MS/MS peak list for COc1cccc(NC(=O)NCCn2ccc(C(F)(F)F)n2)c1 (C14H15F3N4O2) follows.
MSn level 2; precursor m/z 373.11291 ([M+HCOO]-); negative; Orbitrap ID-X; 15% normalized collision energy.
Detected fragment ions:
strong (>30%): 44.99762 135.01656 204.03757 327.10562
medium (5-30%): 41.99799 122.06024
weak (<5%): 107.03696
